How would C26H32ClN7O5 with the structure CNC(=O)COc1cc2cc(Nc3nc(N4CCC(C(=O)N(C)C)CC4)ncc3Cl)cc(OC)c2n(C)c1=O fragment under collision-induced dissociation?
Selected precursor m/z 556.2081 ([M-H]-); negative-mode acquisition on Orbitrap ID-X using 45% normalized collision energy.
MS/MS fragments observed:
over 30%:
405.1662,484.1613
5 to 30%:
433.1612 [C22H21N6O4-],441.1431 [C21H22ClN6O3-],456.1667
up to 5%:
306.0978,357.0975,384.1212,385.0931,412.1162,420.1897,448.1856,469.1378 [C22H22ClN6O4-],556.2067 [C26H31ClN7O5-]
